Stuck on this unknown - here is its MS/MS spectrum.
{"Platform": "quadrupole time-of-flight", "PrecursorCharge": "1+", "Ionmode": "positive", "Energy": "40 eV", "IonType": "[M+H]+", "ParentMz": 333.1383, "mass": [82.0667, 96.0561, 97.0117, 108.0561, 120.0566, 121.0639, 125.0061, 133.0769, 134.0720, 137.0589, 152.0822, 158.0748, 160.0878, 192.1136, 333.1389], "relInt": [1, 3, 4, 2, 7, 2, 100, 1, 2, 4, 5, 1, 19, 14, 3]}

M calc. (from [M+H]+): 333.1383 - 1.0073 = 332.1310 Da
Candidates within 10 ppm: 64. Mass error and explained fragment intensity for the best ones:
C16H20N4O2S +1.0 ppm, 100%
C9H20N10S2 -1.1 ppm, 100%
C13H21FN4O3S -2.5 ppm, 100%
C11H21ClN8S +3.6 ppm, 100%
Tie-break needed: C16H20N4O2S = C9H20N10S2 on fragment coverage. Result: C16H20N4O2S (+1.0 ppm, RDBE 9).
Major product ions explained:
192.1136 C10H14N3O+, loss of C6H7NOS
160.0878 C9H10N3+, loss of C7H11NO2S
152.0822 C7H10N3O+, loss of C9H11NOS
125.0061 C6H5OS+, loss of C10H16N4O
120.0566 C6H6N3+, loss of C10H15NO2S
97.0117 C5H5S+, loss of C11H16N4O2
96.0561 C4H6N3+, loss of C12H15NO2S
Fragment-to-structure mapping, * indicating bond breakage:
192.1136 *CC1CC(OC)CN1c1ccncn1
160.0878 *CC1CC(*)CN1c1ccncn1
152.0822 *C(CN(*)c1ccncn1)OC
125.0061 *C(=O)c1cscc1C
Output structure COC1CC(CNC(=O)c2cscc2C)N(c2ccncn2)C1, formula C16H20N4O2S.
